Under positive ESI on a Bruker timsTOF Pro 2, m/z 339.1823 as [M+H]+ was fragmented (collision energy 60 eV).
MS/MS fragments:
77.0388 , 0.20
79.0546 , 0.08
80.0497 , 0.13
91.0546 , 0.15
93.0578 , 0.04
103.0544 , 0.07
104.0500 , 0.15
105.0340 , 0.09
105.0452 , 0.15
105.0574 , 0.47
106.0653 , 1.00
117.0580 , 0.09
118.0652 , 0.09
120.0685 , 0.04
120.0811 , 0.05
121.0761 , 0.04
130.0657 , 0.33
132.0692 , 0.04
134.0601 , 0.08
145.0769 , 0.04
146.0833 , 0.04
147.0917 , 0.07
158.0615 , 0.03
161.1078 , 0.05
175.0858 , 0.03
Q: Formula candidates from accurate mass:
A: C19H22N4O2 (+2.2 ppm), C11H23F5N4O2 (+2.7 ppm), C14H22F4N4O (+6.1 ppm), C16H32ClO3P (-8.1 ppm), C16H23F5N2 (-9.2 ppm); 38 CHNOPSFCl formulas within 10 ppm
Q: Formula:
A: C19H22N4O2
Q: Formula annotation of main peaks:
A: 130.0657 C9H8N+; 106.0653 C7H8N+; 105.0574 C7H7N+; 104.0500 C7H6N+; 77.0388 C6H5+
Q: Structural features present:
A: amide; lactam; secondary amine; benzene ring; pyridine
Q: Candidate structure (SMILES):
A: CN1C(=O)CC(CNCc2ccc(C(N)=O)cc2)C1c1ccncc1
